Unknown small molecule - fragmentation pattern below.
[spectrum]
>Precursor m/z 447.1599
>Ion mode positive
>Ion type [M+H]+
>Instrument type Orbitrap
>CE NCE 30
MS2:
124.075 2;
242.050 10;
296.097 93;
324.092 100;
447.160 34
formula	C23H22N6O2S
groups	amide, methoxy, benzene ring, pyridine, piperidine, thiazole, pyrimidine
smiles	COc1cccc(NC(=O)C2CCN(c3nc4ccc(-c5cncnc5)nc4s3)CC2)c1
name	N-(3-METHOXYPHENYL)-1-[5-(PYRIMIDIN-5-YL)-[1,3]THIAZOLO[5,4-B]PYRIDIN-2-YL]PIPERIDINE-4-CARBOXAMIDE
